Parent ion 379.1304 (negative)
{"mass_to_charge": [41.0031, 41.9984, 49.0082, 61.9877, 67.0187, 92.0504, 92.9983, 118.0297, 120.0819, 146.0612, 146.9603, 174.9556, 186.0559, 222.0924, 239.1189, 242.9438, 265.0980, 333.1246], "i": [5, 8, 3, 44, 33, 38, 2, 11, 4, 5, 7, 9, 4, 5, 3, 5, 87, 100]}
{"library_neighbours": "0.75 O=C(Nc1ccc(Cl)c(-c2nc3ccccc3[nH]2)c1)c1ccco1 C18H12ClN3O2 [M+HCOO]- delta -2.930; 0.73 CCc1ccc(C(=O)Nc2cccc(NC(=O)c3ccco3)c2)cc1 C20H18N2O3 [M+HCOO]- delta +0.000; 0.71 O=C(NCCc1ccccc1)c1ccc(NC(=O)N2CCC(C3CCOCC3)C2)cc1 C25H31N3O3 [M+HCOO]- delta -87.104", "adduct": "[M+HCOO]-", "candidate_formulas": "C20H18N2O3 (+1.4 ppm), C9H21ClF2N6O3 (-2.9 ppm), C18H23O4P (-3.6 ppm); 32 CHNOPSFCl formulas within 5 ppm", "formula": "C20H18N2O3", "diagnostic_ions": "41.9984 = cyanate", "smiles": "c1cc(C(=O)Nc2cc(C)cc(C)c2)ccc1NC(=O)c1ccco1", "instrument": "Orbitrap ID-X, MSn scans merged into one pseudo-MS2", "collision_energy": "merged NCE 15/20/40/60"}
